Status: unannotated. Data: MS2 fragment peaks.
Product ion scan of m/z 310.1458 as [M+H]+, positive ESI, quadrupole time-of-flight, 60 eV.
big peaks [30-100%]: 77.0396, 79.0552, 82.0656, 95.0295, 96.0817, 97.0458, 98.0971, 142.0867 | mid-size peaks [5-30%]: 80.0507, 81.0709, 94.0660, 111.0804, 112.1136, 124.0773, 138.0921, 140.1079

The [M+H]+ assignment implies a neutral mass of 310.1458 - 1.0073 = 309.1385 Da.
Mass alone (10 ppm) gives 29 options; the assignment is C16H20FNO4, error +2.9 ppm, RDBE 7.
Candidate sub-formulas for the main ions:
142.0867 C7H12NO2+, loss of C9H9FO2
140.1079 C8H14NO+, loss of C8H7FO3
112.1136 C7H14N+, loss of C9H7FO4
98.0971 C6H12N+, loss of C10H9FO4
97.0458 C6H6F+, loss of C10H15NO4
96.0817 C6H10N+, loss of C10H11FO4
95.0295 C6H4F+, loss of C10H17NO4
82.0656 C5H8N+, loss of C11H13FO4
81.0709 C6H9+, loss of C10H12FNO4
Fragmentation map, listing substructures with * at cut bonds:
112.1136 *CC1CCCN(*)CC1
98.0971 *C1CCCN(*)CC1
97.0458 *c1ccccc1F
96.0817 *C1CCCN(*)CC1
Compound: O=C(O)CC1CCCN(C(=O)COc2ccccc2F)CC1; Formula: C16H20FNO4
Chiral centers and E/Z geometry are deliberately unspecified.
